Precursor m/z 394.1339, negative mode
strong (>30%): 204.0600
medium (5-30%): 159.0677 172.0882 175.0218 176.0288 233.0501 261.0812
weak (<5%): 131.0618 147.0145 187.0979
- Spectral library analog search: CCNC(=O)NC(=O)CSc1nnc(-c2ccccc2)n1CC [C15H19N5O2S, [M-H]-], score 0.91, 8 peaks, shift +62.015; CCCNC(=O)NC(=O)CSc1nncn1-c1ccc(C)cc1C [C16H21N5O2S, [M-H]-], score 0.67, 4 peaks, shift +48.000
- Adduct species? [M-H]-
- What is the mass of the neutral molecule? 395.1416
- Candidate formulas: C20H21N5O2S (-1.1 ppm), C13H23F5N3O3P (+3.7 ppm), C16H30Cl2F3NS (-4.1 ppm), C10H27Cl2N7O5 (-9.9 ppm); 127 CHNOPSFCl formulas within 10 ppm
- Neutral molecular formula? C20H21N5O2S
- Can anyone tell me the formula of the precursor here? C20H20N5O2S-
- Inferred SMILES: CCn1c(SCC(=O)NC(=O)NCc2ccccc2)nnc1-c1ccccc1
- Compound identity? 1-benzyl-3-{2-[(4-ethyl-5-phenyl-4H-1,2,4-triazol-3-yl)sulfanyl]acetyl}urea
- Instrument: Bruker timsTOF Pro 2
- CE: 40 eV
- Collision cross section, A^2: 194.6
